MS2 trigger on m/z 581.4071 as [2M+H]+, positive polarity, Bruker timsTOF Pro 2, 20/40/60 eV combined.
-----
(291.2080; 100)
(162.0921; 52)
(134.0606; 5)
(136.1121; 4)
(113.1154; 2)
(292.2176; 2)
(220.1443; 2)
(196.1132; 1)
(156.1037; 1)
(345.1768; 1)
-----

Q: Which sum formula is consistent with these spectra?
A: C17H26N2O2
Q: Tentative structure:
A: CN(C(=O)c1ccn(C)c1C1CCC1)C1CCCCC1O
